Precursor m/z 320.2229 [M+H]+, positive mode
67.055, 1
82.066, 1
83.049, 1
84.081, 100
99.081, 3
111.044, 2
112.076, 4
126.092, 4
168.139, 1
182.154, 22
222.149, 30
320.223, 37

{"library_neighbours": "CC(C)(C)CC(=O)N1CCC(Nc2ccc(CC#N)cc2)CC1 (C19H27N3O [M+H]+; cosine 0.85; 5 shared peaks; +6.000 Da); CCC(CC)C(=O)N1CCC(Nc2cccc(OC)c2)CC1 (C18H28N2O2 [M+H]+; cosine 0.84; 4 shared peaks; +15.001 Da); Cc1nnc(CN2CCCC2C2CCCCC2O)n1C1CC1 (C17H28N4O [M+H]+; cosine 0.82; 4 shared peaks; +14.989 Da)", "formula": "C19H29NO3", "groups": "amide; benzene ring; piperidine", "smiles": "CCOc1ccccc1OC1CCN(C(=O)CC(C)(C)C)CC1", "instrument": "Bruker timsTOF Pro 2", "collision_energy": "stepped 20/40/60 eV", "ccs": "180.4"}
